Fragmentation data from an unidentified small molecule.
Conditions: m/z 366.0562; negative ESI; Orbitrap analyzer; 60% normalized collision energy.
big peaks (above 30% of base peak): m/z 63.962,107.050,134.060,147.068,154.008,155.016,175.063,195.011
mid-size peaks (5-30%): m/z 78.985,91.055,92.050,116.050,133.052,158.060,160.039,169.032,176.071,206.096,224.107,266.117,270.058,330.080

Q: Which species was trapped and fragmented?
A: [M+Cl]-
Q: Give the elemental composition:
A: C17H17NO4S
Q: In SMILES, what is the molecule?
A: CC(=O)Nc1ccc(C(=O)CS(=O)(=O)c2ccc(C)cc2)cc1
Q: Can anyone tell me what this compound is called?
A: N-(4-{2-[(4-methylphenyl)sulfonyl]acetyl}phenyl)acetamide
